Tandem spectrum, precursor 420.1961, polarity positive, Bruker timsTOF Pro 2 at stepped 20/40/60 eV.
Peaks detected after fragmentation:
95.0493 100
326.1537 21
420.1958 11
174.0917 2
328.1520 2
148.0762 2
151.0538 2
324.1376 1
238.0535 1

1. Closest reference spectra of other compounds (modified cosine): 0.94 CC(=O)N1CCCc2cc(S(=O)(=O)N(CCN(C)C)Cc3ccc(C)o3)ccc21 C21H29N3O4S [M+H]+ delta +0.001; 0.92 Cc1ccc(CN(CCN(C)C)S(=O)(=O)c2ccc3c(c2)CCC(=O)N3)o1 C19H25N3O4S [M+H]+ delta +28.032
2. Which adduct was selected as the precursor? [M+H]+
3. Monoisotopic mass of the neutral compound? 419.1879
4. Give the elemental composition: C21H29N3O4S
5. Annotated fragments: 326.1537 C15H24N3O3S+, 95.0493 C6H7O+
6. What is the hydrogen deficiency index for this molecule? 9
7. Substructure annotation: amide; tertiary amine; sulfonamide; benzene ring; furan
8. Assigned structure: CC(=O)N1c2ccc(S(=O)(=O)N(CCN(C)C)Cc3ccc(C)o3)cc2CC1C
